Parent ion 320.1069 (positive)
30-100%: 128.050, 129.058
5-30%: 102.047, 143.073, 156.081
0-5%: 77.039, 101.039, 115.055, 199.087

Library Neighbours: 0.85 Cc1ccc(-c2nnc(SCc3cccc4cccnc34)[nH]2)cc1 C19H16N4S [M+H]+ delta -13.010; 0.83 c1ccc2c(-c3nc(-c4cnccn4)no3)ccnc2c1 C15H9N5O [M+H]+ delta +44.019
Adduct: [M+H]+
Formula: C15H17N3O3S
Precursor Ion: C15H18N3O3S+
Fragments: 199.087 C12H11N2O+, 129.058 C9H7N+, 128.050 C9H6N+
Diagnostic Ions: 77.039 = phenyl
Rdbe: 9
Smiles: C(=O)(c1cncc2ccccc12)N1CCC(CS(N)(=O)=O)C1
Instrument: Bruker timsTOF Pro 2
Collision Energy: 60 eV
Ccs: 171.7
